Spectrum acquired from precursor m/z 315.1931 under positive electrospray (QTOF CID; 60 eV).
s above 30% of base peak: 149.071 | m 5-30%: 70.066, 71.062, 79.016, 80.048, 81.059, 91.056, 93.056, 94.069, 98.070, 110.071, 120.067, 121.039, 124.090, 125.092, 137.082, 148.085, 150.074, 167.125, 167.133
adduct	[M+H]+
formula	C16H22N6O
smiles	Cn1ccnc1N1CCN(C(=O)c2[nH]nc3c2CCCC3)CC1
